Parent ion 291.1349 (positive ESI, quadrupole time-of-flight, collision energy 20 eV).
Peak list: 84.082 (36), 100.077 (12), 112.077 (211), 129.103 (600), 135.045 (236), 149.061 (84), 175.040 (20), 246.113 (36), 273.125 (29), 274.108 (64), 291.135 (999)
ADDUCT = [M+H]+
NEUTRAL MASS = 290.1267
PRECURSOR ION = C15H19N2O4+
NEUTRAL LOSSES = H3N (ammonia) to 274.108
FORMULA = C15H18N2O4
GROUPS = amide; benzene ring; pyrrolidine
SMILES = CC1CN(C(=O)Cc2ccc3c(c2)OCO3)CC1C(N)=O
